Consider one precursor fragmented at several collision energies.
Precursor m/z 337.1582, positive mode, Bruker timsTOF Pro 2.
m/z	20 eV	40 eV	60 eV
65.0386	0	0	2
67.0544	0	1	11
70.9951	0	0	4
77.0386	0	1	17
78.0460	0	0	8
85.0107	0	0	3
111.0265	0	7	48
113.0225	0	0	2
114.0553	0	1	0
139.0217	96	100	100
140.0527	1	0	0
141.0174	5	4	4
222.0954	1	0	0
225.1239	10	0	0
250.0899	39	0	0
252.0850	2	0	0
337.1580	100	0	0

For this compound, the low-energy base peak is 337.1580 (C17H25N2O3S+) and the high-energy base peak is 139.0217 (C7H7OS+).
Question: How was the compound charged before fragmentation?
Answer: [M+H]+
Question: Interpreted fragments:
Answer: 250.0899 C13H16NO2S+, 225.1239 C11H17N2O3+, 139.0217 C7H7OS+, 111.0265 C6H7S+, 77.0386 C6H5+, 67.0544 C5H7+
Question: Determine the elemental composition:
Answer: C17H24N2O3S
Question: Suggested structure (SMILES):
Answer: Cc1cc(C(=O)N2CCCC(C(=O)N3CCOCC3)C2)c(C)s1
